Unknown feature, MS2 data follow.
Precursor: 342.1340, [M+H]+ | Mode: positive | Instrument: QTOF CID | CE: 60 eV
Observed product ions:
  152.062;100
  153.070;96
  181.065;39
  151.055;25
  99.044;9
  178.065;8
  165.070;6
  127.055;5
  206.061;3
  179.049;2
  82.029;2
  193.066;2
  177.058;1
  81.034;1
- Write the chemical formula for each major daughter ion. 181.065 C13H9O+, 153.070 C12H9+, 152.062 C12H8+, 151.055 C12H7+, 99.044 C5H7O2+
- Give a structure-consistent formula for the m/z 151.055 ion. C12H7+
- Formula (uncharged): C19H19NO5
- Which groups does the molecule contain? carboxylic acid; amide; benzene ring
- Compound: 2'-{[(1,4-dioxan-2-yl)methyl]carbamoyl}-[1,1'-biphenyl]-2-carboxylic acid
- Report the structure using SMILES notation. O=C(O)c1ccccc1-c1ccccc1C(=O)NCC1COCCO1
